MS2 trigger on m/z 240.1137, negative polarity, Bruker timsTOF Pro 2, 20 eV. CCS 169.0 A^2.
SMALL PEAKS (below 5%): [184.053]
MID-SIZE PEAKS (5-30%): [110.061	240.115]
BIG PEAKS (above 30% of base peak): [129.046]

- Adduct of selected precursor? [M-H]-
- what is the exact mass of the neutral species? 241.1215
- What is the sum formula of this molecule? C14H15N3O
- Anyone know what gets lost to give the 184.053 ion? C4H8
- What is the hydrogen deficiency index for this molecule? 9
- Enter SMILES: CC1(C)CC1NC(=O)c1ccnc2ccncc12
